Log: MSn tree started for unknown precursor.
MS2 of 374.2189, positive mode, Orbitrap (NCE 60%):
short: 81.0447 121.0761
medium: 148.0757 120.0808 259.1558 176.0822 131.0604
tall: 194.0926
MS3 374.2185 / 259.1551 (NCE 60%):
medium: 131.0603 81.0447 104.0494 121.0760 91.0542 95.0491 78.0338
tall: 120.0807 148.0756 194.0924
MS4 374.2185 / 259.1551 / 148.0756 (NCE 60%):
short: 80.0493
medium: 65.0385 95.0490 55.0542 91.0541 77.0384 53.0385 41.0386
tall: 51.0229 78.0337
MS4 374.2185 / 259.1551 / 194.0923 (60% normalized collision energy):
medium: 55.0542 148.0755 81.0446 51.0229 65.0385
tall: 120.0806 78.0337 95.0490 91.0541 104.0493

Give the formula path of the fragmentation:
C19H28N5O3+, minus C5H9NO2 gives C14H19N4O+, minus C5H9N3 gives C9H10NO+
adduct	[M+H]+
formula	C19H27N5O3
smiles	O=C(C1CCCCN1C(=O)c1ccc(N2CCCC2)nn1)N1CCOCC1
